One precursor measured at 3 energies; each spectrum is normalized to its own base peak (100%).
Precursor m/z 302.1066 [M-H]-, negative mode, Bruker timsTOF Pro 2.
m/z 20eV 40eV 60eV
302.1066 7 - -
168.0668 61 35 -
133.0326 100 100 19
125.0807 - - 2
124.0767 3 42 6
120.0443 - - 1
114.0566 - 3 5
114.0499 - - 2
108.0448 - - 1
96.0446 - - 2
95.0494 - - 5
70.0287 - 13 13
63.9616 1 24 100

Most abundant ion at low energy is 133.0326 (C5H9O2S-); at high energy it is 63.9616 (O2S-).
Q: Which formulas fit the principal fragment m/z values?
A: 168.0668 C8H10NO3-, 133.0326 C5H9O2S-, 124.0767 C7H10NO-, 70.0287 C3H4NO-, 63.9616 O2S-
Q: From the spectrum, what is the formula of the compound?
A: C13H21NO5S
Q: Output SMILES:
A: O=C(O)C1CCN(C(=O)CCS(=O)(=O)C2CCCC2)C1
